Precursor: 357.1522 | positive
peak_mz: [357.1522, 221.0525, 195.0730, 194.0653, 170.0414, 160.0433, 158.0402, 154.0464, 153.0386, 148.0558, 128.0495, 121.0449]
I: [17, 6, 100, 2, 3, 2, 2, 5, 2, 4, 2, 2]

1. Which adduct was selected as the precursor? [M+H]+
2. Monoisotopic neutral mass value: 356.1449
3. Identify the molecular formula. C19H18F2N4O
4. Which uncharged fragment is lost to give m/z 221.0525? C8H12N2
5. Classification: Organoheterocyclic compounds > Quinolines and derivatives > Haloquinolines
6. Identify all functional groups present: aniline nitrogen; urea; benzene ring; pyridine; aryl fluoride
7. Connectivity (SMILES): Cc1cc(NC(=O)Nc2ccc(N(C)C)cc2)c2cc(F)cc(F)c2n1
8. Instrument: Orbitrap ID-X, MSn scans merged into one pseudo-MS2
9. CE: stepped or merged NCE 15/20/40/60
